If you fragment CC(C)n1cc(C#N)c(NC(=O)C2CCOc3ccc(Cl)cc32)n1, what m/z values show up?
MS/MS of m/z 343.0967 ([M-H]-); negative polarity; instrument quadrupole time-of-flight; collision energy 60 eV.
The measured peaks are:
strong (>30%): 106.0278 167.0254
medium (5-30%): 65.0152 133.0147 [C5HN4O-] 193.0057 [C10H6ClO2-]
weak (<5%): 130.0433 134.0707 [C7H8N3-] 157.0300 [C10H5O2-] 167.0439
Ion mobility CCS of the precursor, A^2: 254.5
